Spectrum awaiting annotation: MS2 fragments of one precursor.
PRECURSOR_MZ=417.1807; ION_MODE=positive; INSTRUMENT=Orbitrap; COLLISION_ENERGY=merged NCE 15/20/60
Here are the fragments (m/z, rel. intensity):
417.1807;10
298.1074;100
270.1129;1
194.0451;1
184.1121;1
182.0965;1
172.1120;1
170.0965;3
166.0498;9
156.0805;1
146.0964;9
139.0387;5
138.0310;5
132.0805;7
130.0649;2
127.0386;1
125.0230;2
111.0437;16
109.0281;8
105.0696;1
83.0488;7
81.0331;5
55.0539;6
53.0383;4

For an [M+H]+ ion, the uncharged species has mass 417.1807 - 1.0073 = 416.1734 Da.
74 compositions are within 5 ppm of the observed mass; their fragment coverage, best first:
C25H24N2O4 -0.4 ppm, 100%
C15H22F2N8O4 +0.5 ppm, 100%
C16H26FN6O4P -0.7 ppm, 100%
C20H27F3N2O2S -2.7 ppm, 100%
Tied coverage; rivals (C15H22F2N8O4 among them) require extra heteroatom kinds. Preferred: C25H24N2O4, -0.4 ppm, RDBE 15.
Diagnostic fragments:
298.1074 C17H16NO4+, loss of C8H9N
166.0498 C8H8NO3+, loss of C17H17NO
146.0964 C10H12N+, loss of C15H13NO4
132.0805 C9H10N+, loss of C16H15NO4
111.0437 C6H7O2+, loss of C19H18N2O2
109.0281 C6H5O2+, loss of C19H20N2O2
83.0488 C5H7O+, loss of C20H18N2O3
81.0331 C5H5O+, loss of C20H20N2O3
55.0539 C4H7+, loss of C21H18N2O4
Q: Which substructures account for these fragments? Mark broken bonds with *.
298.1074 *C(=O)COc1coc(CN2CCc3ccccc3C2)cc1=O
146.0964 *CN1CCc2ccccc2C1
132.0805 *N1CCc2ccccc2C1
111.0437 *Cc1cc(=O)c(*)co1
These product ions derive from O=C(COc1coc(CN2CCc3ccccc3C2)cc1=O)N1CCc2ccccc21, molecular formula C25H24N2O4.
